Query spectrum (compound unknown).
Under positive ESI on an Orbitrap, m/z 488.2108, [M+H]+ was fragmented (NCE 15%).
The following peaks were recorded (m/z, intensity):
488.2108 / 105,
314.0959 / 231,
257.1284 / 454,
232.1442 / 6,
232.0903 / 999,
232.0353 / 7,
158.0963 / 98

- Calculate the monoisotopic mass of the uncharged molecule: 487.2042
- Precursor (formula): C27H30N5O2S+
- Suggest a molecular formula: C27H29N5O2S
- Groups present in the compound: amide; thioether; benzene ring; indole; pyrazole
- Deduced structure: Cc1ccc2[nH]cc(CCNC(=O)CCC(=O)N3CCSc4c3c(C)nn4-c3ccccc3)c2c1
